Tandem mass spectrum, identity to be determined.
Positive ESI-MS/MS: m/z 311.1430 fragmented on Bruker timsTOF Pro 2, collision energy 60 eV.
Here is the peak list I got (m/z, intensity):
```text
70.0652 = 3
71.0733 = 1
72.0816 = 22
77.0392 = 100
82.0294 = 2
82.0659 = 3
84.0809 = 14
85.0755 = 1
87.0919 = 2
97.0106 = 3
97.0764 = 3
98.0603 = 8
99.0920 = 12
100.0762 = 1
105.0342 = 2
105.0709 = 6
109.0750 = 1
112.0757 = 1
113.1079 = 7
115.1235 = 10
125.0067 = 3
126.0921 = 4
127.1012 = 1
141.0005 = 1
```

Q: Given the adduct [M+H]+, what is the neutral mass? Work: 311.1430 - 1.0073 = 310.1357 Da.
Of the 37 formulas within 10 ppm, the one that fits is C15H22N2O3S (+2.0 ppm, RDBE 6).
Fragment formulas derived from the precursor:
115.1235 C6H15N2+, loss of C9H8O3S
99.0920 C5H11N2+, loss of C10H12O3S
84.0809 C5H10N+, loss of C10H13NO3S
77.0392 C6H5+, loss of C9H18N2O3S; phenyl
72.0816 C4H10N+, loss of C11H13NO3S
Structural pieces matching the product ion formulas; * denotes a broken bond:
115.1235 *N1CCN(CC)CC1
99.0920 *CN1CCN(*)CC1
77.0392 *c1ccccc1
Structure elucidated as CCN1CCN(C(=O)C(C)S(=O)(=O)c2ccccc2)CC1; its formula is C15H22N2O3S.
